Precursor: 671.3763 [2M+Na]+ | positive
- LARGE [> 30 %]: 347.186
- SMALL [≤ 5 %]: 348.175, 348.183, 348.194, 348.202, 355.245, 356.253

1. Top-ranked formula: C19H24N4O
2. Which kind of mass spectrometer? Bruker timsTOF Pro 2
3. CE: 20 eV
4. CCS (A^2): 274.1
